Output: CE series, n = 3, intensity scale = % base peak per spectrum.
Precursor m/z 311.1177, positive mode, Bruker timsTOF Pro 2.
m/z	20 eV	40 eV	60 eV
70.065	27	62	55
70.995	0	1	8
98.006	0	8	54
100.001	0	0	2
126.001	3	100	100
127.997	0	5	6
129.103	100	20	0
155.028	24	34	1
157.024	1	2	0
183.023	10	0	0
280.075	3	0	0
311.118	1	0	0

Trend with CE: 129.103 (C6H13N2O+) dominant early, 126.001 (C5H4NOS+) dominant late.
ADDUCT: [M+H]+
FORMULA: C13H18N4O3S
SMILES: CNC(=O)C1CCCN1C(=O)CNC(=O)c1cc(C)sn1
